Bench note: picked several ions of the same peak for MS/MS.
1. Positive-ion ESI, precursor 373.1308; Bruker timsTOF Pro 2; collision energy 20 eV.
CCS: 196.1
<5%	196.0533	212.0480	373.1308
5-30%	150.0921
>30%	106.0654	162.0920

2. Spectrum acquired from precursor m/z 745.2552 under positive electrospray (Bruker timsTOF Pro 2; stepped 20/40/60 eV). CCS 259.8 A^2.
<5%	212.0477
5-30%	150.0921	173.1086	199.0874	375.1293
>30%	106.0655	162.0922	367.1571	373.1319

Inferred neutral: 372.1235 from 373.1308 as [M+H]+, 372.1240 from 745.2552 as [2M+H]+
Formula	C20H21ClN2O3
Fragments	from the [M+H]+ precursor, 162.0920 C10H12NO+, 150.0921 C9H12NO+, 106.0654 C7H8N+
Smiles	Clc1cc2c(c(CC(=O)NCc3ccc(C(=O)NCC)cc3)c1)OCC2
